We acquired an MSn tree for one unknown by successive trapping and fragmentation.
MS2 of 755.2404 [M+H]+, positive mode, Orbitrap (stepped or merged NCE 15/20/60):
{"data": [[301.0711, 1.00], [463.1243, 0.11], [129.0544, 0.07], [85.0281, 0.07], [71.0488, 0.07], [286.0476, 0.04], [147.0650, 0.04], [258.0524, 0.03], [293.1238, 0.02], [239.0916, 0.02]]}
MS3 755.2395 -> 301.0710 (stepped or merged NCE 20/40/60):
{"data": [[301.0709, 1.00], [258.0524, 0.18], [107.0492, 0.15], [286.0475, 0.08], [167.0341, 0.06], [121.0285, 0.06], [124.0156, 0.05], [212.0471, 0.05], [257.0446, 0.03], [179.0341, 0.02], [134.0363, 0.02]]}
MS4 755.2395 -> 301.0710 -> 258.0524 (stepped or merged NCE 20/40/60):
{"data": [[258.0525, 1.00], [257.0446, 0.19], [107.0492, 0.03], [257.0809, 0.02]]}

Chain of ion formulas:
C34H43O19+ -(C18H30O13)-> C16H13O6+ -(C2H3O)-> C14H10O5+
formula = C34H42O19
class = Flavonoids / Flavonoid glycosides
np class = Shikimates and Phenylpropanoids / Flavonoids
name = Oxytroflavoside G
smiles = COc1cc(O)c2c(=O)c(OC3OC(COC4OC(C)C(O)C(O)C4O)C(O)C(O)C3OC3OC(C)C(O)C(O)C3O)c(-c3ccc(O)cc3)oc2c1
reported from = Oxytropis falcata
